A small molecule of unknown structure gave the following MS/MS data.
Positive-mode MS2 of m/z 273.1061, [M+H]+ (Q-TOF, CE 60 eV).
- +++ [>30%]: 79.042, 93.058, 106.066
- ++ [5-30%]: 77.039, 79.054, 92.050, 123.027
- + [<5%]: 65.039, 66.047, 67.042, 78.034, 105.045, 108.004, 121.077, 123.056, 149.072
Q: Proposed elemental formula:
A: C15H16N2OS
Q: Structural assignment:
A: C(CNC(=O)c1ccncc1)Sc1ccc(C)cc1
